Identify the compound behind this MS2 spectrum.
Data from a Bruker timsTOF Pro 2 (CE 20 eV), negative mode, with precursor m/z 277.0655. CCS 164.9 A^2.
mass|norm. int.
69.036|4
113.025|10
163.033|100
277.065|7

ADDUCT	[M-H]-
FRAGMENTS	163.033 C8H7N2S-, 113.025 C5H5O3-, 69.036 C4H5O-
FORMULA	C13H14N2O3S
GROUPS	carboxylic acid; amide; benzene ring; thiazole
SMILES	Cc1ccc2nc(NC(=O)CCCC(=O)O)sc2c1
